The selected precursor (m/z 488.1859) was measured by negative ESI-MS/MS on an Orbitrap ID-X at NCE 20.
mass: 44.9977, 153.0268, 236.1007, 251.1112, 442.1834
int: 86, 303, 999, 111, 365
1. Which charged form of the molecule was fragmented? [M+HCOO]-
2. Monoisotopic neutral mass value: 443.1881
3. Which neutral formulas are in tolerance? C21H23F2N7O2 (-1.0 ppm), C17H30N7O3PS (+1.9 ppm), C17H32Cl2F5N3 (-3.7 ppm), C19H22F5N7 (+4.5 ppm), C19H28F2N5O3P (-4.7 ppm); 83 CHNOPSFCl formulas within 5 ppm
4. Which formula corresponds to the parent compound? C21H23F2N7O2
5. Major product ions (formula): 251.1112 C12H13F2N4-
6. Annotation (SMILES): CCOc1ccccc1NC(=O)N1CCN(Cc2nnnn2-c2ccc(F)c(F)c2)CC1
